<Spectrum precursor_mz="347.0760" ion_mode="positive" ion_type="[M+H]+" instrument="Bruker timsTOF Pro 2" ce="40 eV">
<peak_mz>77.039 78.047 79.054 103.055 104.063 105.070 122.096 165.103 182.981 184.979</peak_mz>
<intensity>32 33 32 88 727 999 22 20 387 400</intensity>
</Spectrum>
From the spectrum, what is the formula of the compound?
C17H19BrN2O
Can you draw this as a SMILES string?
CC(NC(=O)NCCc1ccccc1)c1ccc(Br)cc1
